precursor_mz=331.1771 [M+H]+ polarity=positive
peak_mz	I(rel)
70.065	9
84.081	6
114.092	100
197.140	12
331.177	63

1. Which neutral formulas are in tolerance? C17H22N4O3 (+1.9 ppm), C17H22F4N2 (-6.3 ppm), C12H28F2N4S2 (-7.6 ppm); 38 CHNOPSFCl formulas within 10 ppm
2. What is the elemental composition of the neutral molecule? C17H22N4O3
3. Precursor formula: C17H23N4O3+
4. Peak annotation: 197.140 C9H17N4O+, 114.092 C6H12NO+, 84.081 C5H10N+, 70.065 C4H8N+
5. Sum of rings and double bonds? 9
6. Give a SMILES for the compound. Cc1ccc(O)c(C(=O)Nc2cnn(CCN3CCOCC3)c2)c1
7. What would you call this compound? 2-hydroxy-5-methyl-N-{1-[2-(morpholin-4-yl)ethyl]-1H-pyrazol-4-yl}benzamide
8. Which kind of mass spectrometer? Bruker timsTOF Pro 2
9. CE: stepped 20/40/60 eV
10. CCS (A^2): 188.4
